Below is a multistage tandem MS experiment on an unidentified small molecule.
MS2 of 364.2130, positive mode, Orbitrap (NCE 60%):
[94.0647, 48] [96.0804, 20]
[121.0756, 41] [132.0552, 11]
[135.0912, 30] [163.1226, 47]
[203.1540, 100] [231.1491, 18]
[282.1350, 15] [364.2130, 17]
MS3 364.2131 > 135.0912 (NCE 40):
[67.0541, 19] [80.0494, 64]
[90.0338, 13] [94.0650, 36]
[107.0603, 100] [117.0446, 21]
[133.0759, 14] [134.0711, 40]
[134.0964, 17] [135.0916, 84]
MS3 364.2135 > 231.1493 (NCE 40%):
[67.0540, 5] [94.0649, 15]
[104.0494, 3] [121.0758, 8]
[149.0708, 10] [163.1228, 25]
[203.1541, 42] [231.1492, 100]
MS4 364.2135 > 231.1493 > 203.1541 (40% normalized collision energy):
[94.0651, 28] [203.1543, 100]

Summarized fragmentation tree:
C21H26N5O+ -(C13H15N3O)-> C8H11N2+
C21H26N5O+ -(C7H7N3)-> C14H19N2O+ -(CO)-> C13H19N2+
Question: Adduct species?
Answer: [M+H]+
Question: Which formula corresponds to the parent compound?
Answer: C21H25N5O
Question: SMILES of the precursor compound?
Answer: O=C(Nc1ccc2[nH]ncc2c1)C1CCn2c(cnc2C2CCCCC2)C1
